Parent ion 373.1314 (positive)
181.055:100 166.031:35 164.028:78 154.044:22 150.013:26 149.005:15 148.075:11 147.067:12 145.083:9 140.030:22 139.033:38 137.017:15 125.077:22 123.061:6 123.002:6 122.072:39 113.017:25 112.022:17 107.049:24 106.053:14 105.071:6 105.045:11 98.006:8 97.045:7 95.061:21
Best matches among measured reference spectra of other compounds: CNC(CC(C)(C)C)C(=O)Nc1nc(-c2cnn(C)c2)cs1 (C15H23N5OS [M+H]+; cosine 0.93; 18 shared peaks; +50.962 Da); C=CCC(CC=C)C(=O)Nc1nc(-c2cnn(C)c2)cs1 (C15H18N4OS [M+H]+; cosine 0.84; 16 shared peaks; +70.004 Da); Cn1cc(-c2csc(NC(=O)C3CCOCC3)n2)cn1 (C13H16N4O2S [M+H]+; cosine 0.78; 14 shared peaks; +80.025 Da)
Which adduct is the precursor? [M+H]+
Formula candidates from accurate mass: C14H22F2O9 (+2.5 ppm), C16H19F3N4OS (+2.6 ppm), C14H22ClN6O2P (+2.9 ppm); 111 CHNOPSFCl formulas within 10 ppm
Neutral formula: C16H19F3N4OS
Assign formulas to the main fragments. 166.031 C8H8NOS+, 139.033 C6H7N2S+, 113.017 C4H5N2S+
What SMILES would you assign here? Cn1cc(-c2csc(NC(=O)CC3CCC(C(F)(F)F)CC3)n2)cn1
Proposed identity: N-[4-(1-methyl-1H-pyrazol-4-yl)-1,3-thiazol-2-yl]-2-[4-(trifluoromethyl)cyclohexyl]acetamide
MS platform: Bruker timsTOF Pro 2
Energy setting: 60 eV
Collision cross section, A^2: 190.4
